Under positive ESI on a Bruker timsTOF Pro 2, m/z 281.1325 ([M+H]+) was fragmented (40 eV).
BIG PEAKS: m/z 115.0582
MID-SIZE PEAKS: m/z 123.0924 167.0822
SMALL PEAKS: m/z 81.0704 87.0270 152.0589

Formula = C14H20N2O2S
Groups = ester, aniline nitrogen, thioether, pyridine
Smiles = CN(C)c1cc(C(=O)OCC2CCSCC2)ccn1
